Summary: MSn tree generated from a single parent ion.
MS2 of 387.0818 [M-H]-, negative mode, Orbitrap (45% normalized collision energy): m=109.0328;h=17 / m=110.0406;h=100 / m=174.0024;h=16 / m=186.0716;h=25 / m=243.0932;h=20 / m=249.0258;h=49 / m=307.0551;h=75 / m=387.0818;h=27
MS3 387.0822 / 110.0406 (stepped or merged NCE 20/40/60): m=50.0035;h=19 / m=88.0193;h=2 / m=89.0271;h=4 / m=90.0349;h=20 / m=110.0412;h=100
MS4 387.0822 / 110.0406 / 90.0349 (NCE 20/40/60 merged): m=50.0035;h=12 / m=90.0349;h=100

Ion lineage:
C19H16FN2O4S-, minus C13H11NO4S gives C6H5FN-, minus FH gives C6H4N-
{"formula": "C19H17FN2O4S", "smiles": "c1(NS(=O)(=O)c2cccc(C(=O)N(C)Cc3ccco3)c2)ccccc1F"}
